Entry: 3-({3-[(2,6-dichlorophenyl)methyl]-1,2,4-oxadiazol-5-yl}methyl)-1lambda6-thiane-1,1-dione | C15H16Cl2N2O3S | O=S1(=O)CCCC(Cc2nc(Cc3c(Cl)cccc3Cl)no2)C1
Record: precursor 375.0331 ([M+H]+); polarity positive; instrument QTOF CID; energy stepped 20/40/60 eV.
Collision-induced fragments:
81.0708 4 C6H9+
123.0006 7
147.0483 13 C6H11O2S+
158.9771 100
166.0302 6
175.0432 14
200.9988 6 C8H7Cl2N2+
375.0334 75 C15H17Cl2N2O3S+
